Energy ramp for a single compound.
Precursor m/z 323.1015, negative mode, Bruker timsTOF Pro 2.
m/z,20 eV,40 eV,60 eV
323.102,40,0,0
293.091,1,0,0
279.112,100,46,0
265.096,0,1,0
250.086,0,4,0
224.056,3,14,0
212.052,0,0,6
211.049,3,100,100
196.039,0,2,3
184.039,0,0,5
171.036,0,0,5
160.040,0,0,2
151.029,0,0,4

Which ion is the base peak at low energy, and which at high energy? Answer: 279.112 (C15H14F3N2-) and 211.049 (C10H6F3N2-), respectively.
adduct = [M-H]-
formula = C16H15F3N2O2
smiles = C1N(c2ccnc3cc(C(F)(F)F)ccc23)CCC1(C)C(=O)O
